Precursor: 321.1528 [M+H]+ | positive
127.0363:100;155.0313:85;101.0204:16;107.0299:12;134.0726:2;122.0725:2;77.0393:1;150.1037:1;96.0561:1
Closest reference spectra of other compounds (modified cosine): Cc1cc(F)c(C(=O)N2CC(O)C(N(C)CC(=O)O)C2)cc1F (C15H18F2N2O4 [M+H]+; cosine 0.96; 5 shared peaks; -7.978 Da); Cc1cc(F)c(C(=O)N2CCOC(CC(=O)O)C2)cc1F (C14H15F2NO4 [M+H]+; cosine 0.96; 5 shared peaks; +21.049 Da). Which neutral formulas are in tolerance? C13H19F3N4O2 (-1.5 ppm), C16H18F2N4O (+2.0 ppm), C18H21FO4 (+9.8 ppm); 36 CHNOPSFCl formulas within 10 ppm. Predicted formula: C16H18F2N4O. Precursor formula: C16H19F2N4O+. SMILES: Cc1nc(C2CCCCN2C(=O)c2cc(F)c(C)cc2F)n[nH]1. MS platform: Bruker timsTOF Pro 2. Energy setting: 60 eV. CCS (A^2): 174.8.
